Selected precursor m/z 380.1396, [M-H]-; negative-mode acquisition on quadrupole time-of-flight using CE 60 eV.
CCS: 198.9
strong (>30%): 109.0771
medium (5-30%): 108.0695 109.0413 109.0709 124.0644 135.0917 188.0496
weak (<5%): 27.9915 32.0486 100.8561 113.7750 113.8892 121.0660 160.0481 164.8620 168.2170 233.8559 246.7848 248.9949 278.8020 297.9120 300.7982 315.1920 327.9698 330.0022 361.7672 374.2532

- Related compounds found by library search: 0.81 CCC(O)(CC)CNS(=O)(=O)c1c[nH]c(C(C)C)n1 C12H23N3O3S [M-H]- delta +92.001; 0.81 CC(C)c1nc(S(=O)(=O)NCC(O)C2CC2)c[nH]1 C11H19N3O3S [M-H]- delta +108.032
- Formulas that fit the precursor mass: C16H23N5O4S (-0.5 ppm), C11H23F4N5O3S (+2.9 ppm), C16H23F4N3OS (-7.7 ppm); 94 CHNOPSFCl formulas within 10 ppm
- Formula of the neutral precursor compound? C16H23N5O4S
- Formula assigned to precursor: C16H22N5O4S-
- To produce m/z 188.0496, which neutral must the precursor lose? C10H12N2O2
- Molecular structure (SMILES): CC(C)c1nc(S(=O)(=O)NCC2CCC(c3nc(C4CC4)no3)O2)c[nH]1
